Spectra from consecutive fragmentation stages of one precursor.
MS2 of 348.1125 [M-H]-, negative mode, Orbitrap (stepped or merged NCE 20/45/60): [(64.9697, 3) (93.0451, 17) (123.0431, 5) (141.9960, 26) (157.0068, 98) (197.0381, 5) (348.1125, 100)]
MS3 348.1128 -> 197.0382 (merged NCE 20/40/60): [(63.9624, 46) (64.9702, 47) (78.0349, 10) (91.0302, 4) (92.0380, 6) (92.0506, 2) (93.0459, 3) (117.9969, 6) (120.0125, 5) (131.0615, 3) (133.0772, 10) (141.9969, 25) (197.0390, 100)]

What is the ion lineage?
C15H18N5O3S- -(C7H9N3O)-> C8H9N2O2S-
Formula: C15H19N5O3S
Name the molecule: N-[1-(3-ETHOXYPYRAZIN-2-YL)PYRROLIDIN-3-YL]PYRIDINE-3-SULFONAMIDE
Tentative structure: CCOc1nccnc1N1CCC(NS(=O)(=O)c2cccnc2)C1
